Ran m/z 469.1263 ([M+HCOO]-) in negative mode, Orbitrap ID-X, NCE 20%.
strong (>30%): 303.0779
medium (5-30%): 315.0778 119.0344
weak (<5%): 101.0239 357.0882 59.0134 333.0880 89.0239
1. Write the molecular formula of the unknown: C21H25ClO7
2. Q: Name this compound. Dapagliflozin impurity
3. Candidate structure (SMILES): CCOc1ccc(Cc2cc(C3(O)OC(CO)C(O)C(O)C3O)ccc2Cl)cc1
